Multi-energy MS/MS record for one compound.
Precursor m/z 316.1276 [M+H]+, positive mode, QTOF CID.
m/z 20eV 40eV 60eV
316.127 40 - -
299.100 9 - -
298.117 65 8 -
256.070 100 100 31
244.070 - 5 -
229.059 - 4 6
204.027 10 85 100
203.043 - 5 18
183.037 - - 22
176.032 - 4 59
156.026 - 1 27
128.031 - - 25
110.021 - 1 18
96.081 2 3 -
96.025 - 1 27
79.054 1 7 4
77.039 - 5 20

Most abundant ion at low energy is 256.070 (C11H9F3N3O+); at high energy it is 204.027 (C8H5F3NO2+).
Question: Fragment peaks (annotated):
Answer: 298.117 C14H15F3N3O+; 256.070 C11H9F3N3O+; 204.027 C8H5F3NO2+; 203.043 C8H6F3N2O+; 176.032 C7H5F3NO+; 128.031 C6H4F2N+; 77.039 C6H5+
Question: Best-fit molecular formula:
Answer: C14H16F3N3O2
Question: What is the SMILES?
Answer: c1cc(C(=O)N2CC3CCC3(N)C2)c(=O)n(CC(F)(F)F)c1
